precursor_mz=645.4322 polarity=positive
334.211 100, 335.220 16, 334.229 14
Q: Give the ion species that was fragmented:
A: [2M+Na]+
Q: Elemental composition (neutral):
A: C16H29N3O3
Q: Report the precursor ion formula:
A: C32H58N6NaO6+
Q: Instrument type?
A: Bruker timsTOF Pro 2
Q: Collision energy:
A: 60 eV
Q: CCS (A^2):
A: 251.6
